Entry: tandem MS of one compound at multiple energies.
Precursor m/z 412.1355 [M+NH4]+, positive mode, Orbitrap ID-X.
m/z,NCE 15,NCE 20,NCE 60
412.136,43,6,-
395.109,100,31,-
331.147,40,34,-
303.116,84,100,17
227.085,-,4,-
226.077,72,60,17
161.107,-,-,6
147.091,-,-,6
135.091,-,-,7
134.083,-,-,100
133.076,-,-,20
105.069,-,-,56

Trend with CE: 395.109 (C18H23N2O4S2+) dominant early, 134.083 (C8H10N2+) dominant late.
{"fragments": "395.109 C18H23N2O4S2+, 331.147 C18H23N2O2S+, 303.116 C16H19N2O2S+, 226.077 C10H14N2O2S+, 134.083 C8H10N2+, 133.076 C8H9N2+, 105.069 C8H9+", "formula": "C18H22N2O4S2", "smiles": "Cc1ccc(N2CCCS2(=O)=O)cc1NS(=O)(=O)CCc1ccccc1"}
